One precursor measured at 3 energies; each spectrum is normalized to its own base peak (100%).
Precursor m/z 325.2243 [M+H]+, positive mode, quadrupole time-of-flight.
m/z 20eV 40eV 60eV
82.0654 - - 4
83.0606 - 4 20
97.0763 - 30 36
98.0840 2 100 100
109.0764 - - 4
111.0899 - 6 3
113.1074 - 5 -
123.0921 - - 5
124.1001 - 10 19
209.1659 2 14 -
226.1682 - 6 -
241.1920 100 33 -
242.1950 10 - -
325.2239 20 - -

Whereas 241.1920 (C13H25N2O2+) is the most intense fragment under gentle conditions, 98.0840 (C5H10N2+) prevails under harsh ones.
Formula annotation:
C16H28N4O3
SMILES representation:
COC(CN1CCN(C)C(c2nc(C)no2)C1)C1CCOCC1
